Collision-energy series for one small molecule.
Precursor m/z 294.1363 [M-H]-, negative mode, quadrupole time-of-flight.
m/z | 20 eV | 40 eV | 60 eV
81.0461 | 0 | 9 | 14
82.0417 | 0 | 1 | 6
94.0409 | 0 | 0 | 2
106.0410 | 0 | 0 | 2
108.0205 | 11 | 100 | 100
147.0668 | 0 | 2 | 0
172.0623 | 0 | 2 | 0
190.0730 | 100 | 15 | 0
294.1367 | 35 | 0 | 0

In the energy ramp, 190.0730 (C8H8N5O-) starts as the base peak and 108.0205 (C4H2N3O-) ends as it.
Q: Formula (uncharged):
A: C16H17N5O
Q: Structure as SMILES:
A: Cc1cc(C(=O)Nc2ccnn2CCc2ccccc2)[nH]n1
